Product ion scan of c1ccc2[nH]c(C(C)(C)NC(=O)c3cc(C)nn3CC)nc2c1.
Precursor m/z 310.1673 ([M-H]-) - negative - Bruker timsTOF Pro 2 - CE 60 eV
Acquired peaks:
157.078 100 C10H9N2-
141.046 27 C9H5N2-
117.046 15 C7H5N2-
156.069 6 C10H8N2-
142.054 5 C9H6N2-
81.045 3 C4H5N2-
